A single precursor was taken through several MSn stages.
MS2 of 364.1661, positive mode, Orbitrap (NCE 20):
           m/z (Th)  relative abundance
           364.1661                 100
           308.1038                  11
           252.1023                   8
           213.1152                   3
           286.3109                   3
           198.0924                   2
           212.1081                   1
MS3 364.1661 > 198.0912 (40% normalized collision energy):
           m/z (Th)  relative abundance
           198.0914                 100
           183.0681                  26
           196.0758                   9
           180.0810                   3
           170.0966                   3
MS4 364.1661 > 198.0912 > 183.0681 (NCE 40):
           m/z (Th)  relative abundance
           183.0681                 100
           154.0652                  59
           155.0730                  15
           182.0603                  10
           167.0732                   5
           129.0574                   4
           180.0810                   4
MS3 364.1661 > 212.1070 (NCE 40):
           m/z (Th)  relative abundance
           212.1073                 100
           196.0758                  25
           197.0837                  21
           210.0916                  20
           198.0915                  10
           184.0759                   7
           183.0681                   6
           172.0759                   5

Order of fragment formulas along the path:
C21H22N3O3+ -(C8H10N2O2)-> C13H12NO+ -(CH3)-> C12H9NO+
C21H22N3O3+ -(C7H8N2O2)-> C14H14NO+
Adduct: [M+H]+
Formula: C21H21N3O3
Class: Organoheterocyclic compounds > Piperazinoazepines
Np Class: Alkaloids / Anthranilic acid alkaloids / Benzodiazepine alkaloids
Smiles: CC1(C)C=CN2C(=O)C3=CCCN3C(=O)C2CC12Nc1ccccc1C2=O
Name: Austamide
